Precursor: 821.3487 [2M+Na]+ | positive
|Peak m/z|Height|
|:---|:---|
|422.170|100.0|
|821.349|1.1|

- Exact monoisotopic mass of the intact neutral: 399.1794
- Molecular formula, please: C21H25N3O5
- Degrees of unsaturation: 11
- MS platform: Bruker timsTOF Pro 2
- CE: 20/40/60 eV combined
- Collision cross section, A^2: 268.1
